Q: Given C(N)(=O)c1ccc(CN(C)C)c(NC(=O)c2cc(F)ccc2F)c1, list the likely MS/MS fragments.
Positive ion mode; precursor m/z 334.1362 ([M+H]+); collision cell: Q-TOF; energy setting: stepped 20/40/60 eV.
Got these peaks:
+++ >30%: 141.016 147.056 175.051 289.079 334.137
++ 5-30%: 113.020
+ <5%: 92.050 119.061 127.036 149.071
CCS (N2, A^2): 179.8
